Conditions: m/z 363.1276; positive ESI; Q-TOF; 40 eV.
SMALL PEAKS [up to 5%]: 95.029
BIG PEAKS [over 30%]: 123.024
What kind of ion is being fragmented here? [M+H]+. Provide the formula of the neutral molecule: C19H20ClFN2O2. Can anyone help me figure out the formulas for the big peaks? 123.024 C7H4FO+; 95.029 C6H4F+. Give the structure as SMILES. O=C(NCC(c1ccc(Cl)cc1)N1CCOCC1)c1ccccc1F.
